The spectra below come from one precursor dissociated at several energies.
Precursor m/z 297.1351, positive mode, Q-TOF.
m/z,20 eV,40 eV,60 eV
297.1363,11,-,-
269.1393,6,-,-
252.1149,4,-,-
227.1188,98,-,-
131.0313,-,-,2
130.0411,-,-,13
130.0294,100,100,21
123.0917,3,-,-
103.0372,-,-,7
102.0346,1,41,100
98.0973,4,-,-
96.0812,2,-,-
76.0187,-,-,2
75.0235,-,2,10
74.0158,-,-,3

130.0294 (C8H4NO+) rules the low-energy spectrum, and 102.0346 (C7H4N+) rules the high-energy one.
1. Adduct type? [M+H]+
2. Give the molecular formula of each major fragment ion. 227.1188 C14H15N2O+; 130.0294 C8H4NO+; 102.0346 C7H4N+; 75.0235 C6H3+
3. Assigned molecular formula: C16H16N4O2
4. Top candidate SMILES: N#Cc1ccc(C(=O)N2CCCCCC2c2ncon2)cc1
